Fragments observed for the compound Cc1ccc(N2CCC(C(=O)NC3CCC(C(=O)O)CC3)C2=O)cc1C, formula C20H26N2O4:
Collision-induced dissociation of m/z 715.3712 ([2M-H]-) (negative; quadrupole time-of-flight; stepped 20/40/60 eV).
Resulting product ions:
DOMINANT (> 30 %):
357.1829
INTERMEDIATE (5–30 %):
142.0882 168.0671 188.1082
